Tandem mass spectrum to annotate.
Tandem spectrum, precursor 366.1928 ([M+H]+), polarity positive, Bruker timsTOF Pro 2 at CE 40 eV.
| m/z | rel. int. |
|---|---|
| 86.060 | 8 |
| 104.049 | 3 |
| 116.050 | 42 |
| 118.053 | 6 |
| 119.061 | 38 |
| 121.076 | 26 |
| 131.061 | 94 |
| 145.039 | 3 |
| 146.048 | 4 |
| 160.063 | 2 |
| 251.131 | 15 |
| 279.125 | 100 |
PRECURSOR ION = C20H24N5O2+
NEUTRAL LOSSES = C4H9NO (morpholine) to 279.125
FORMULA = C20H23N5O2
GROUPS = tertiary amine, benzene ring, morpholine, pyrazole
SMILES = n1oc(C2CCc3cn[nH]c3C2)nc1-c1cccc(CN2CCOCC2)c1
